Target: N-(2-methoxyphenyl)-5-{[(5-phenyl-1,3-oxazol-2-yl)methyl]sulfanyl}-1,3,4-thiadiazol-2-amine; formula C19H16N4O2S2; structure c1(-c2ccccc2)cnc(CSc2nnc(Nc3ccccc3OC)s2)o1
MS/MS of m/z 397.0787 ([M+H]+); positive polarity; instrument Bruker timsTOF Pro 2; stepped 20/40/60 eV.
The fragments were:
moderate (5-30%): 77.0386 [C6H5+] 105.0338 [C7H5O+] 397.0793 [C19H17N4O2S2+] | major (30-100%): 103.0545 158.0609 [C10H8NO+]
